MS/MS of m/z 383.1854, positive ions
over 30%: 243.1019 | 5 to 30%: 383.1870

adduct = [M+H]+
formula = C23H26O5
precursor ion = C23H27O5+
smiles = CC1(C)CC(=O)C2=C(C1)OC1=C(C(=O)CC(C)(C)C1)C2c1ccc(O)cc1O
instrument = Orbitrap ID-X
collision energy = NCE 15
